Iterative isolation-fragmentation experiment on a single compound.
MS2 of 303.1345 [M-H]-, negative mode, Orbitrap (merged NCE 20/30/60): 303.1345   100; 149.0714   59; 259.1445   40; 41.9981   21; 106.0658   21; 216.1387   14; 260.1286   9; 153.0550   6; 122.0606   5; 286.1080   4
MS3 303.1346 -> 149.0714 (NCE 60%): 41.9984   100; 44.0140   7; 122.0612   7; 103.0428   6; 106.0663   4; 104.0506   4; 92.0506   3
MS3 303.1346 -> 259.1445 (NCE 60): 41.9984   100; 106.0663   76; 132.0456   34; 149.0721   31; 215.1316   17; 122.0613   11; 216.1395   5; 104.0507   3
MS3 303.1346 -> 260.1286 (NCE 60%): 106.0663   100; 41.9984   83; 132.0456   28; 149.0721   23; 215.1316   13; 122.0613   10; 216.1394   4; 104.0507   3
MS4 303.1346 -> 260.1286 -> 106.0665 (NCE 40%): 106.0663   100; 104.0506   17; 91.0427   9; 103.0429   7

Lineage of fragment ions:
C16H19N2O4- -(C8H10O3)-> C8H9N2O-
C16H19N2O4- -(CO2)-> C15H19N2O2-
C16H19N2O4- -(CHNO)-> C15H18NO3- -(C8H10O3)-> C7H8N-
1. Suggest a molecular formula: C16H20N2O4
2. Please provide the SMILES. NC(=O)Cc1ccc(NC(=O)C2CCCC(C(=O)O)C2)cc1
